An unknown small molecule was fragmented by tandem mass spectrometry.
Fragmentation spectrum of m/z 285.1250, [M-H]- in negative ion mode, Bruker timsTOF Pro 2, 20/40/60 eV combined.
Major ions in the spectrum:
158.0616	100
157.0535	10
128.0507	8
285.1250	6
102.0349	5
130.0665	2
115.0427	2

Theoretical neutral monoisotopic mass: 286.1317. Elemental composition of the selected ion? C16H17N2O3-. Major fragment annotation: 158.0616 C10H8NO-, 157.0535 C10H7NO-, 128.0507 C9H6N-. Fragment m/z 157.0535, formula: C10H7NO-. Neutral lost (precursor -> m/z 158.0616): C6H9NO2. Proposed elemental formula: C16H18N2O3. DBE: 9. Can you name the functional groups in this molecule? amide, benzene ring, pyridine. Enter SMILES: Cn1c(C(=O)NCC2CCCO2)cc(=O)c2ccccc21.
